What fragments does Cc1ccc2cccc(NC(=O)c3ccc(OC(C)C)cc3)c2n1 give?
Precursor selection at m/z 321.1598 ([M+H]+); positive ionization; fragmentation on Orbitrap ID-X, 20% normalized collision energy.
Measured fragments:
121.0284,23 = C7H5O2+;
163.0754,100 = C10H11O2+;
303.1494,2 = C20H19N2O+;
321.1599,12 = C20H21N2O2+
